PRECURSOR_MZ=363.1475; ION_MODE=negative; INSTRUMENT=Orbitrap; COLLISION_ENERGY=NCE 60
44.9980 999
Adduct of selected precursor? [M+HCOO]-
If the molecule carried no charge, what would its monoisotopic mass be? 318.1492
Anyone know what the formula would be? C16H19FN4O2
Structure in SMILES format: Cc1cc(F)ccc1C(O)Cn1cc(CN2CCCC2=O)nn1
